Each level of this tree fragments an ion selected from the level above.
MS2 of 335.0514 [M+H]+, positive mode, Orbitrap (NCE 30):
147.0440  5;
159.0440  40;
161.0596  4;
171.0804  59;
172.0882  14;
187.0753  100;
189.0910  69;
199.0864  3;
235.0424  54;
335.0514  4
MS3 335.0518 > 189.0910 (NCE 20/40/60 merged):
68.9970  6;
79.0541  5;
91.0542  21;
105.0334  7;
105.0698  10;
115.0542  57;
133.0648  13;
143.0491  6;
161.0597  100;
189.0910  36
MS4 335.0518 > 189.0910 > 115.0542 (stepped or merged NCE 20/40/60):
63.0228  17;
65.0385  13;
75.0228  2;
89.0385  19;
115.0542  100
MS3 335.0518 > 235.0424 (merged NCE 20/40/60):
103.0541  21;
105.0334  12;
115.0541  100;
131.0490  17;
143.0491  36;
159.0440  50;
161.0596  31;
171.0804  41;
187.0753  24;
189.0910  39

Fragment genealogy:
C15H15N2O3S2+ -(C3H4N2S)-> C12H11O3S+
1. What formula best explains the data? C15H14N2O3S2
2. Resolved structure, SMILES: CCOc1ccc(S(=O)(=O)Nc2nccs2)c2ccccc12
